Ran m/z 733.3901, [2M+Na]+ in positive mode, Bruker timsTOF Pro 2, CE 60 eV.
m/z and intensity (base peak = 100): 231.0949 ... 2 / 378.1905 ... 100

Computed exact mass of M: 355.2008
Q: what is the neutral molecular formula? C19H25N5O2
Assign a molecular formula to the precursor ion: C38H50N10NaO4+
